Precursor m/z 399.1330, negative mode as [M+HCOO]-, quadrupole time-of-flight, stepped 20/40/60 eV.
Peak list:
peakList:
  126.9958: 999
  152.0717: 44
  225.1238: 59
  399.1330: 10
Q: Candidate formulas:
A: C17H23ClN2O4 (+0.5 ppm), C19H14N8 (+1.8 ppm), C13H16F2N8O2 (-4.6 ppm), C8H19F5N8S (-7.2 ppm), C11H21F2N6O3P (-9.3 ppm); 79 CHNOPSFCl formulas within 10 ppm
Q: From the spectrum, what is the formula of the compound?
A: C17H23ClN2O4
Q: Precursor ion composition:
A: C18H24ClN2O6-
Q: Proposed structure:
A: CNC(=O)CC1(O)CCCN(C(=O)CCOc2ccc(Cl)cc2)C1
Q: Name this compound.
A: 2-{1-[3-(4-chlorophenoxy)propanoyl]-3-hydroxypiperidin-3-yl}-N-methylacetamide
